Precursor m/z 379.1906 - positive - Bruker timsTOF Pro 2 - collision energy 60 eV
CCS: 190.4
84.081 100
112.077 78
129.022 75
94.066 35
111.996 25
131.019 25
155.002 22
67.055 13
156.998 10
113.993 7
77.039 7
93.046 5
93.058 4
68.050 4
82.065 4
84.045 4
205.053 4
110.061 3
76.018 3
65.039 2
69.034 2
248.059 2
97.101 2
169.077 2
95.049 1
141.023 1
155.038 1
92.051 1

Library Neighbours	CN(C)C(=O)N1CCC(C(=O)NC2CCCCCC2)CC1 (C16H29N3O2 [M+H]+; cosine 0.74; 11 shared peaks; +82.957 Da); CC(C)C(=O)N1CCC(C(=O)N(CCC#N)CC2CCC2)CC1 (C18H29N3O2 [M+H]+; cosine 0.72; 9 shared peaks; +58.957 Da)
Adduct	[M+H]+
Candidate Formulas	C19H27ClN4O2 (+2.8 ppm), C14H27ClF4N4O (+6.3 ppm), C12H23F5N6O2 (+8.1 ppm), C10H28F2N8OS2 (+10.0 ppm); 77 CHNOPSFCl formulas within 10 ppm
Formula	C19H27ClN4O2
Fragments	129.022 C5H6ClN2+, 112.077 C6H10NO+, 84.081 C5H10N+
Diagnostic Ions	84.081 = tetrahydropyridinium (piperidine type)
Smiles	CC1CCC(NC(=O)N2CCC(C(=O)Nc3ccc(Cl)cn3)CC2)CC1
Name	N4-(5-chloropyridin-2-yl)-N1-[(1r,4r)-4-methylcyclohexyl]piperidine-1,4-dicarboxamide
